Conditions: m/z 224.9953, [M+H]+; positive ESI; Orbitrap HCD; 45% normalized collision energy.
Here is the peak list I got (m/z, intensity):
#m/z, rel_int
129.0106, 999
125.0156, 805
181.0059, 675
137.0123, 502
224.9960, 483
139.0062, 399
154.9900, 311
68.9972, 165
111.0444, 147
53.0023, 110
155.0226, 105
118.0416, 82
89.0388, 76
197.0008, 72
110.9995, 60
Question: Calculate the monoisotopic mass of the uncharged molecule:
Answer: 223.9876
Question: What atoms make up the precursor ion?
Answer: C10H6ClO4+
Question: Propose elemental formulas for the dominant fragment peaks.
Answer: 197.0008 C9H6ClO3+; 181.0059 C9H6ClO2+; 125.0156 C7H6Cl+; 118.0416 C8H6O+
Question: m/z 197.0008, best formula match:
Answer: C9H6ClO3+
Question: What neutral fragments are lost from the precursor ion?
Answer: CO (carbon monoxide) to 197.0008; CO2 (carbon dioxide) to 181.0059
Question: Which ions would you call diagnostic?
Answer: 125.0156 = chlorobenzyl
Question: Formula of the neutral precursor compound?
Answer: C10H5ClO4
Question: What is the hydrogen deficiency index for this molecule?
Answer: 8
Question: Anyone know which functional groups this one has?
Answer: carboxylic acid, benzene ring, aryl chloride
Question: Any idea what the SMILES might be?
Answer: o1c(C(=O)O)cc(=O)c2ccc(Cl)cc12
